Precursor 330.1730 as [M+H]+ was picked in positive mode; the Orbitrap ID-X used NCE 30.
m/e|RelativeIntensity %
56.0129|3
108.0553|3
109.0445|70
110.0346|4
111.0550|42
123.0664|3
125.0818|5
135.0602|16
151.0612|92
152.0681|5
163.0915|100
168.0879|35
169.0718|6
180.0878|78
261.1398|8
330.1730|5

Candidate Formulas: C14H29F2NOS2 (-0.4 ppm), C17H20FN5O (+1.6 ppm), C17H28FNS2 (+3.0 ppm), C9H24FN7O3S (+3.6 ppm), C16H25ClFN3O (-3.9 ppm); 15 CHNOPSFCl formulas within 5 ppm
Formula: C17H20FN5O
Groups: urea, benzene ring, aryl fluoride
Smiles: O=C(NCC1(Cc2ccc(F)cc2)CC1)N1CCn2ncnc2C1
